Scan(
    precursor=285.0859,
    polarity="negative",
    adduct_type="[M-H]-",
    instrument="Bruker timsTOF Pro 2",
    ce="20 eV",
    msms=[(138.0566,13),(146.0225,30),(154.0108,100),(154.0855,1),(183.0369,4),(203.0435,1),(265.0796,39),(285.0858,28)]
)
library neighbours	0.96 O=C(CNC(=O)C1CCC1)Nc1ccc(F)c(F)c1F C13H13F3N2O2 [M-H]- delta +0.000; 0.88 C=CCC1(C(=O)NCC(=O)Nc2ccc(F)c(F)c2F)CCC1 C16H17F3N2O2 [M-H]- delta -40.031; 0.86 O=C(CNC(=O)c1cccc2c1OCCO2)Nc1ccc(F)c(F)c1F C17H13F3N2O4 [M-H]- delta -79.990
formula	C13H13F3N2O2
precursor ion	C13H12F3N2O2-
neutral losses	FH (hydrogen fluoride) to 265.0796
smiles	CC1CC1C(=O)NCC(=O)Nc1ccc(F)c(F)c1F
name	2-[(2-methylcyclopropyl)formamido]-N-(2,3,4-trifluorophenyl)acetamide
